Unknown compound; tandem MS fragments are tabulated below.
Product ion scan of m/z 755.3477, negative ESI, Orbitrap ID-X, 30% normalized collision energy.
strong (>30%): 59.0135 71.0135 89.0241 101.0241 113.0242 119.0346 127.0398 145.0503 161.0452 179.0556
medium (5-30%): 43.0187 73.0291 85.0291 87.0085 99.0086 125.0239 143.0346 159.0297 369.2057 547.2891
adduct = [M+HCOO]-
diagnostic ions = 113.0242 = hexuronic-acid or hexose ring fragment; 59.0135 = acetate or sugar cross-ring ion
formula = C36H54O14
class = Steroids and steroid derivatives / Steroid lactones
np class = Terpenoids / Steroids
name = Boivinide A
smiles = COC1C(O)C(OC2CCC3(C=O)C(CCC4C3CCC3(C)C(C5=CC(=O)OC5)CCC43O)C2)OC(C)C1OC1OC(CO)C(O)C(O)C1O
